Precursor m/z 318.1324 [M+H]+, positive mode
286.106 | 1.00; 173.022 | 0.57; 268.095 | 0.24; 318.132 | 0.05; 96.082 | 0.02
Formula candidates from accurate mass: C12H20ClN5O3 (-1.1 ppm), C15H18F3NO3 (+3.9 ppm), C10H16F5N5O (-7.5 ppm); 45 CHNOPSFCl formulas within 10 ppm. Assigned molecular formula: C15H18F3NO3. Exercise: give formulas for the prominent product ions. 286.106 C14H15F3NO2+; 268.095 C14H13F3NO+; 173.022 C8H4F3O+. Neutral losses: CH4O (methanol) to 286.106. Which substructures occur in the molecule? amide; alcohol; methoxy; benzene ring; piperidine; trifluoromethyl. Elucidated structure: COC1(CO)CCN(C(=O)c2cccc(C(F)(F)F)c2)CC1. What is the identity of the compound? {4-methoxy-1-[3-(trifluoromethyl)benzoyl]piperidin-4-yl}methanol. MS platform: Bruker timsTOF Pro 2. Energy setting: 20 eV. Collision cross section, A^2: 171.0.
